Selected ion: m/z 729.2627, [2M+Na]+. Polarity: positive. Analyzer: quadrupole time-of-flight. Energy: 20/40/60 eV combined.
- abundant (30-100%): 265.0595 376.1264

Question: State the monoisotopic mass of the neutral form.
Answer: 353.1376
Question: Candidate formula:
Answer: C19H19N3O4
Question: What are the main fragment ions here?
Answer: 376.1264 C19H19N3NaO4+; 265.0595 C13H10N2NaO3+
Question: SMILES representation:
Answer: O=C(Nc1cccc(C(=O)N2CCCCC2C(=O)O)c1)c1ccccn1
